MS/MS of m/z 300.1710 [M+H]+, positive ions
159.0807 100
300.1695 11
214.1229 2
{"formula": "C17H21N3O2", "fragments": "159.0807 C11H11O+", "rdbe": "9", "smiles": "c1c(CN2CC(N3CCNC3=O)C2)oc2cc(C)c(C)cc12", "instrument": "Bruker timsTOF Pro 2", "collision_energy": "20 eV", "ccs": "177.1"}
